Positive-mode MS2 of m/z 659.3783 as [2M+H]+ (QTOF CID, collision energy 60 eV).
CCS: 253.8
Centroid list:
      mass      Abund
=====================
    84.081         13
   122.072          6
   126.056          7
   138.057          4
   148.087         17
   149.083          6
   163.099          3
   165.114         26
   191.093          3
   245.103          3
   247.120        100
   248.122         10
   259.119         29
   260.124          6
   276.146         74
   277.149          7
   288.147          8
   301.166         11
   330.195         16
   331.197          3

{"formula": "C17H23N5O2", "fragments": "301.166 C16H21N4O2+, 288.147 C14H18N5O2+, 276.146 C13H18N5O2+, 259.119 C13H15N4O2+, 247.120 C12H15N4O2+, 165.114 C8H13N4+, 148.087 C8H10N3+, 84.081 C5H10N+", "smiles": "O=C1CC(C(=O)N2CCN(c3ncccn3)CC2)CN1CC1CC1"}
